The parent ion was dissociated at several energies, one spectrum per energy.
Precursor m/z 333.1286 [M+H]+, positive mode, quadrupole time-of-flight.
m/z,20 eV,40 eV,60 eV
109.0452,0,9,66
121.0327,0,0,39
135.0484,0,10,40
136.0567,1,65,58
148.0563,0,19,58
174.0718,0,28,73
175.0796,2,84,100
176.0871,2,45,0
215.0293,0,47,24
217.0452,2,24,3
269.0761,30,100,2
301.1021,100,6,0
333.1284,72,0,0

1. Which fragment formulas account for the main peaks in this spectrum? 301.1021 C13H18FN2O3S+, 269.0761 C12H14FN2O2S+, 217.0452 C8H10FN2O2S+, 215.0293 C8H8FN2O2S+, 176.0871 C11H11FN+, 174.0718 C11H9FN+, 148.0563 C9H7FN+, 136.0567 C8H7FN+
2. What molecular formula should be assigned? C14H21FN2O4S
3. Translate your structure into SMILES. CNS(=O)(=O)c1ccc(N2CC(OC)CC2COC)c(F)c1
4. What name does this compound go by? 3-fluoro-4-[(2S,4R)-4-methoxy-2-(methoxymethyl)pyrrolidin-1-yl]-N-methylbenzene-1-sulfonamide
